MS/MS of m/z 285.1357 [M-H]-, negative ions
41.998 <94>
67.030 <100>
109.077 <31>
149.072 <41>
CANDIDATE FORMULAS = C15H18N4O2 (0.0 ppm), C11H23FO7 (+0.7 ppm), C7H20ClFN8O (-1.0 ppm), C12H22ClF3N2 (+2.2 ppm), C14H22O6 (+4.7 ppm); 12 CHNOPSFCl formulas within 5 ppm
FORMULA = C15H18N4O2
PRECURSOR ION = C15H17N4O2-
DIAGNOSTIC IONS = 41.998 = cyanate
GROUPS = amide; benzene ring; pyrazole
SMILES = Cc1ccc(C(N)=O)cc1NC(=O)c1cnn(C(C)C)c1
INSTRUMENT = Orbitrap ID-X
COLLISION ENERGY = NCE 60
